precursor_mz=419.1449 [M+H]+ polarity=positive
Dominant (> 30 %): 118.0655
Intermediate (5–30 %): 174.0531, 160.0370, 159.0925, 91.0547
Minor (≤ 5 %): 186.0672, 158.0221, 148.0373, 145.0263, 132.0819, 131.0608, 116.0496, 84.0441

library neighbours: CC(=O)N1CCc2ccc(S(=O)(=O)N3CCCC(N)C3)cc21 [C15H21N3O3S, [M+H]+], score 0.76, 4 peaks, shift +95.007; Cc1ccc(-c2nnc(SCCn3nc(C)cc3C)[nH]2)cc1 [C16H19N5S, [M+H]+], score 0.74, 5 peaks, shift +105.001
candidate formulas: C11H24FN6O8P (-0.2 ppm), C12H24ClFN6O7 (-0.7 ppm), C19H17F3N6O2 (+2.7 ppm); 201 CHNOPSFCl formulas within 10 ppm
formula: C19H17F3N6O2
rdbe: 13
smiles: Cc1ccc(-c2nnn(C(C)C(=O)NCC(=O)Nc3ccc(F)c(F)c3F)n2)cc1
instrument: Bruker timsTOF Pro 2
collision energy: 60 eV
ccs: 199.4
